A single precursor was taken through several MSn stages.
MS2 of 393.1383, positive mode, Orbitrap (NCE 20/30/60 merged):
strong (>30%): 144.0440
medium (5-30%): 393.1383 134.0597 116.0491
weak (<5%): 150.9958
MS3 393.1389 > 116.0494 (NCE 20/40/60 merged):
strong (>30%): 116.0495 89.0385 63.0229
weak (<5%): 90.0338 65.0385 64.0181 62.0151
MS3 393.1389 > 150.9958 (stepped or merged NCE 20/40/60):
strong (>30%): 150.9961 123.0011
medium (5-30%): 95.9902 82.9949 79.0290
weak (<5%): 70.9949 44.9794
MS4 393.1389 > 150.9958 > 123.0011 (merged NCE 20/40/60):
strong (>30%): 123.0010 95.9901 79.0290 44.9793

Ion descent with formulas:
C21H21N4O2S+ -(C13H15N3O2S)-> C8H6N+
C21H21N4O2S+ -(C15H18N2O)-> C6H3N2OS+ -(CO)-> C5H3N2S+
Question: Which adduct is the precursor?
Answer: [M+H]+
Question: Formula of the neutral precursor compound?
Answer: C21H20N4O2S
Question: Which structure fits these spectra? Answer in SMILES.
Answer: O=C(c1cc2ccccn2c1)N1CCCC(Cc2nc(-c3ccsc3)no2)C1
